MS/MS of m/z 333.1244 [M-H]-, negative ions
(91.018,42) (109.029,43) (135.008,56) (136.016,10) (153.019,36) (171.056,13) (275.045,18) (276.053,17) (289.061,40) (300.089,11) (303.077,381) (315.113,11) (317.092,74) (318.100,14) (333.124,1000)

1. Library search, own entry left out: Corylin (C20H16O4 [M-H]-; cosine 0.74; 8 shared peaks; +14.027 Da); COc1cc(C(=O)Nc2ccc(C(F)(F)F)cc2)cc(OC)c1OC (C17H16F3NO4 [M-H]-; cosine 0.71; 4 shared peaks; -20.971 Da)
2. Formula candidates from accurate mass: C20H18N2O3 (-0.2 ppm), C12H19F5N2O3 (+0.3 ppm), C8H18F4N8S (+1.6 ppm), C14H23ClF4O2 (-1.8 ppm), C15H21F3N2OS (-3.0 ppm); 29 CHNOPSFCl formulas within 5 ppm
3. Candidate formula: C20H18N2O3
4. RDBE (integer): 13
5. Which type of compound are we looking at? Organoheterocyclic compounds / Benzopyrans
6. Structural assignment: CC(C)c1oc2cc(O)ccc2c(=O)c1-c1nc2ccccc2n1C
7. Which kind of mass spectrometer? Orbitrap ID-X
8. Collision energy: stepped or merged NCE 20/60
